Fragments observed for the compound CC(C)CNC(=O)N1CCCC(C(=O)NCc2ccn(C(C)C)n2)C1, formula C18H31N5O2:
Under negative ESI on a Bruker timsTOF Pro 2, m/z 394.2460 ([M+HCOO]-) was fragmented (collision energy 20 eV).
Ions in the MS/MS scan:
249.172  100 [C13H21N4O-]
249.182  21
348.231  8
348.237  29
Ion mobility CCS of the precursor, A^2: 203.4
